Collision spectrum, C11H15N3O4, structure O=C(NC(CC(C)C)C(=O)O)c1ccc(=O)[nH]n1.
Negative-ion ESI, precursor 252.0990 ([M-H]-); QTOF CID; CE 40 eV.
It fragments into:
mz = np.array([165.1014, 151.0375, 125.0382, 124.0284, 122.0476, 98.0241, 95.0240])
RelativeIntensity = np.array([9, 15, 15, 100, 19, 23, 6])
Ion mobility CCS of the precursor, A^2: 162.4
